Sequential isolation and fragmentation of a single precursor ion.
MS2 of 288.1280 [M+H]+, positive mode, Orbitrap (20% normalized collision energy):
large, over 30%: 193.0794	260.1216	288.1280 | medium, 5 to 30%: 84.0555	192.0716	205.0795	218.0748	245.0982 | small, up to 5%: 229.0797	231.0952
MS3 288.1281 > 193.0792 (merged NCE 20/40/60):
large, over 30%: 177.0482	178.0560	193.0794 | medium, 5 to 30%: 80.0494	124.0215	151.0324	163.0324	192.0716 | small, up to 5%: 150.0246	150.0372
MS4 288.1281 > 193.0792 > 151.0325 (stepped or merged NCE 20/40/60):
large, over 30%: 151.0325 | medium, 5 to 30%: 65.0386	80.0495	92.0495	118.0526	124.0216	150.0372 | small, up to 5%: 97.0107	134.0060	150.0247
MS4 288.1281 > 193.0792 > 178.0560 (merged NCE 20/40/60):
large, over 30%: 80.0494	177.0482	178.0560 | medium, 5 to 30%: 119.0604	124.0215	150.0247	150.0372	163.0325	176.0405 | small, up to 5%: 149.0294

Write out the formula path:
C14H18N5S+ -(C4H5N3)-> C10H13N2S+ -(C3H6)-> C7H7N2S+
C14H18N5S+ -(C4H5N3)-> C10H13N2S+ -(CH3)-> C9H10N2S+
Q: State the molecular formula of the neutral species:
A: C14H17N5S
Q: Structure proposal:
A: c1(NCc2cnnn2C)ccc2nc(C(C)C)sc2c1
